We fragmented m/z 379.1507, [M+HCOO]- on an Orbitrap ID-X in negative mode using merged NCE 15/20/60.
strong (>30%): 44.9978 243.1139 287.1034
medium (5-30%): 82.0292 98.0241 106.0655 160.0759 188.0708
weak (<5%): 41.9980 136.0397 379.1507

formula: C17H22N2O5
smiles: C(=O)(CCC(=O)NCC1CN(c2ccc(C)cc2)C(=O)O1)OCC
